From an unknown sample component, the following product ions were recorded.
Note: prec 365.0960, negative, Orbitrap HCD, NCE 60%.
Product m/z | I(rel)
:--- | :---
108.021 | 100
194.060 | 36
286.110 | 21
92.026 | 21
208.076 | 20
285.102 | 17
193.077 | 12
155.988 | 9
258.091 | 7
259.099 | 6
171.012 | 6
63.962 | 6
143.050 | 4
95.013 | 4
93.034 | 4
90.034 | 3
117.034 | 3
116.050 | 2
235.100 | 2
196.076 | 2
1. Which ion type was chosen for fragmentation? [M-H]-
2. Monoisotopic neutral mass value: 366.1038
3. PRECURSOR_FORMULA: C20H17N2O3S-
4. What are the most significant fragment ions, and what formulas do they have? 193.077 C13H9N2-, 155.988 C6H4O3S-, 92.026 C6H4O-
5. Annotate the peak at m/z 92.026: C6H4O-
6. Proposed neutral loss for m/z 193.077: C7H8O3S
7. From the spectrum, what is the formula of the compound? C20H18N2O3S
8. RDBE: 13
9. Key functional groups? methoxy, aniline nitrogen, sulfonamide, benzene ring, pyridine
10. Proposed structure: COc1ccc(S(=O)(=O)Nc2ccccc2C=Cc2ccncc2)cc1
